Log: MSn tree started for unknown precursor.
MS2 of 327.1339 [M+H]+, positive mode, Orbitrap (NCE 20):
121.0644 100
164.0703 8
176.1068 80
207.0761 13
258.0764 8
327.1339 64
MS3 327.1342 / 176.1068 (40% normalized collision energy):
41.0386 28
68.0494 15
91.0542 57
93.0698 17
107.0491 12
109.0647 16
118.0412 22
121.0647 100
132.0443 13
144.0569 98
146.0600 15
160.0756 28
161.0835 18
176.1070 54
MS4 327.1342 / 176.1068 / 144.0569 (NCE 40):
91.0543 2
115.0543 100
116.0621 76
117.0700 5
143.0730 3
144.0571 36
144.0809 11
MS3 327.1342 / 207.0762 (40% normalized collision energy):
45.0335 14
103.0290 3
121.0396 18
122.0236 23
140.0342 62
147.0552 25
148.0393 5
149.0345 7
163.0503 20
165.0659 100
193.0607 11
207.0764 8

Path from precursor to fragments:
C18H19N2O4+, minus C7H5NO3 gives C11H14NO+, minus CH6N gives C10H8O+
C18H19N2O4+, minus C8H8O gives C10H11N2O3+
1. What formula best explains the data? C18H18N2O4
2. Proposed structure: COc1ccccc1CN(C(=O)c1cncc(C(=O)O)c1)C1CC1
